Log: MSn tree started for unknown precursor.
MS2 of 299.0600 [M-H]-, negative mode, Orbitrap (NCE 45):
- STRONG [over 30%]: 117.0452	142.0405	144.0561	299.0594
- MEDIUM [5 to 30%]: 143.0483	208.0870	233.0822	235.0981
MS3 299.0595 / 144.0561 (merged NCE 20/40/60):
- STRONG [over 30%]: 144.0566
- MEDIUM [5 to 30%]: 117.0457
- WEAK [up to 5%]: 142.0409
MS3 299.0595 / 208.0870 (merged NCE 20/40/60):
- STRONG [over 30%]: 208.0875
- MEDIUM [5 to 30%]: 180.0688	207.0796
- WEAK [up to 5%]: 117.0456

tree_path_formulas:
C14H11N4O2S-, minus C6H5NO2S gives C8H6N3-
Provide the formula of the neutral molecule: C14H12N4O2S. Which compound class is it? Benzodiazines. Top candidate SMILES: Nc1ccc(S(=O)(=O)Nc2cnc3ccccc3n2)cc1. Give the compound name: sulfaquinoxaline.
